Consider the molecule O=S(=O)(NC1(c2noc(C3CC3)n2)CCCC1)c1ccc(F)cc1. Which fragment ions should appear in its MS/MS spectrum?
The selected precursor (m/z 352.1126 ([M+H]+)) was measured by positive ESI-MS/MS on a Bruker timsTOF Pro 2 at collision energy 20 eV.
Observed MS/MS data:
109.0770 ... 17, 158.9918 ... 4, 177.1028 ... 100, 242.0655 ... 42, 352.1135 ... 3
